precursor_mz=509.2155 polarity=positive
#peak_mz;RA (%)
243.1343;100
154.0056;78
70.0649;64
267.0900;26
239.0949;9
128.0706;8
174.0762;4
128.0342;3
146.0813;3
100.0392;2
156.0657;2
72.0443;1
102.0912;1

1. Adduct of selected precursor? [M+H]+
2. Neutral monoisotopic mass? 508.2089
3. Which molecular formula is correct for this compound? C24H33ClN4O6
4. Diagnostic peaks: 70.0649 = pyrrolinium (proline/pyrrolidine immonium)
5. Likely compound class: Carboxylic acids and derivatives / Amino acids, peptides, and analogues
6. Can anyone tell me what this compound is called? Belnacasan
7. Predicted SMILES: CCOC1OC(=O)CC1NC(=O)C1CCCN1C(=O)C(NC(=O)c1ccc(N)c(Cl)c1)C(C)(C)C
8. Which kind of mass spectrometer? Orbitrap ID-X
9. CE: stepped or merged NCE 15/20/60
